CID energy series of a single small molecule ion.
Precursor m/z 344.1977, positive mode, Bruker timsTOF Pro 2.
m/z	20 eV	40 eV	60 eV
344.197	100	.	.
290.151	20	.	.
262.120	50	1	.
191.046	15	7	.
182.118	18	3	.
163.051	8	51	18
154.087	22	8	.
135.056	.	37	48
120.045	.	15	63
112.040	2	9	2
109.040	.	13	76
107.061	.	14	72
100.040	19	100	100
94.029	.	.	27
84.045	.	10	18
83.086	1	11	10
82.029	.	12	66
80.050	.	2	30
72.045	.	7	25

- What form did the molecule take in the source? [M+H]+
- Main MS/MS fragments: 290.151 C15H20N3O3+; 262.120 C13H16N3O3+; 191.046 C9H7N2O3+; 163.051 C8H7N2O2+; 135.056 C7H7N2O+; 109.040 C5H5N2O+; 107.061 C6H7N2+; 94.029 C5H4NO+
- Elemental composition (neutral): C19H25N3O3
- Any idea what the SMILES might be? O=C(CCc1nc(-c2ccoc2)no1)N(CC1CC1)C1CCCCC1
